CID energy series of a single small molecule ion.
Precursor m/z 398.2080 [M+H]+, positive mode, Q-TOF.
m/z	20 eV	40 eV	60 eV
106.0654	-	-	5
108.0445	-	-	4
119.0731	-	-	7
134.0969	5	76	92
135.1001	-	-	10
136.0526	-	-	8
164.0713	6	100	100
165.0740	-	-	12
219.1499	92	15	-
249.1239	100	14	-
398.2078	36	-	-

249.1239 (C13H17N2O3+) rules the low-energy spectrum, and 164.0713 (C9H10NO2+) rules the high-energy one.
fragments	249.1239 C13H17N2O3+; 219.1499 C13H19N2O+; 164.0713 C9H10NO2+; 134.0969 C9H12N+
formula	C22H27N3O4
smiles	CCc1ccc(NC(=O)CN(CC)CC(=O)Nc2ccc3c(c2)OCCO3)cc1
name	2-({[(2,3-dihydro-1,4-benzodioxin-6-yl)carbamoyl]methyl}(ethyl)amino)-N-(4-ethylphenyl)acetamide
